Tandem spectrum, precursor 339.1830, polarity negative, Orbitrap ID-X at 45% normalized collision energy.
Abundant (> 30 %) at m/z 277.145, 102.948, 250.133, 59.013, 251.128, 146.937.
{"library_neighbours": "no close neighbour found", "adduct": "[M-H]-", "neutral_mass": "340.1899", "candidate_formulas": "C19H24N4O2 (+1.0 ppm), C15H29FO7 (+1.6 ppm), C16H25FN4O3 (-2.3 ppm), C14H25ClN8 (+3.5 ppm); 20 CHNOPSFCl formulas within 5 ppm", "formula": "C19H24N4O2", "smiles": "CCc1nn2c(NCCOCCO)cc(C)nc2c1-c1ccccc1"}
